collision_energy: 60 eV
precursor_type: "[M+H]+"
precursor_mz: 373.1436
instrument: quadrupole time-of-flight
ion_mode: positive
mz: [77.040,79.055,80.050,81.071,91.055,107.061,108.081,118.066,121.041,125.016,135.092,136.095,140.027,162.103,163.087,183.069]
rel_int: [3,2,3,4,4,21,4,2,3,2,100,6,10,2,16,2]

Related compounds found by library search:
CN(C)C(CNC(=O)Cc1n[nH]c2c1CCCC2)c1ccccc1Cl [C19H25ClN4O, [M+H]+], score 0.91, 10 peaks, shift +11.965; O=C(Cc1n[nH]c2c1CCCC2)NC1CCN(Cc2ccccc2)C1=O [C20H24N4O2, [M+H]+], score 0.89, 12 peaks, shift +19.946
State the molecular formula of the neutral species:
C19H21ClN4O2
Structure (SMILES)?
O=C1NCCN(C(=O)Cc2n[nH]c3c2CCCC3)C1c1ccccc1Cl
